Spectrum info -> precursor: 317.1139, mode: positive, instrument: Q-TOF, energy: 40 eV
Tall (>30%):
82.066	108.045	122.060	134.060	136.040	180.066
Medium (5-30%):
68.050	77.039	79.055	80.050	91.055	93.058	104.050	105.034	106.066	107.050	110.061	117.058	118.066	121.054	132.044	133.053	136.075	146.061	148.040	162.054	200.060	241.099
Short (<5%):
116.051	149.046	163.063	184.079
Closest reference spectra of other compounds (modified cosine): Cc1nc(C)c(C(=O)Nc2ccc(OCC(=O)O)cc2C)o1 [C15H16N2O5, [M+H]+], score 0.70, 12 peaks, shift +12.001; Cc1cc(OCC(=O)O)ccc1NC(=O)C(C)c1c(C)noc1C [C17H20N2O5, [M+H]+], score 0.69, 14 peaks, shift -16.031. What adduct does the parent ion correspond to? [M+H]+. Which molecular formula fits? C16H16N2O5. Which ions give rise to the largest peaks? 180.066 C9H10NO3+; 134.060 C8H8NO+; 108.045 C6H6NO+. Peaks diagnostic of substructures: 77.039 = phenyl. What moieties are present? carboxylic acid, amide, benzene ring. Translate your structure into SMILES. Cc1cc(OCC(=O)O)ccc1NC(=O)c1cc(C2CC2)no1.
